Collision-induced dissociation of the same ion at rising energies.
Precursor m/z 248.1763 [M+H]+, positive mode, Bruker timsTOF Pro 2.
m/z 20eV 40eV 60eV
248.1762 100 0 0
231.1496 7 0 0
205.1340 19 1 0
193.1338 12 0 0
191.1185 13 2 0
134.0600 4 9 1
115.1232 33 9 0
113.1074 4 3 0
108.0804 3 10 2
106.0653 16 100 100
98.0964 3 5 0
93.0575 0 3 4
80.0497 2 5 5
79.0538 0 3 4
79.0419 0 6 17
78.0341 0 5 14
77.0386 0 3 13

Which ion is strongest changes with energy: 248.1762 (C14H22N3O+) at the low end, 106.0653 (C7H8N+) at the high end.
fragments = 205.1340 C12H17N2O+, 193.1338 C11H17N2O+, 191.1185 C11H15N2O+, 115.1232 C6H15N2+, 108.0804 C7H10N+, 106.0653 C7H8N+, 79.0419 C5H5N+, 78.0341 C5H4N+
formula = C14H21N3O
smiles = CC1CN(C(=O)C(C)c2cccnc2)CC(C)N1
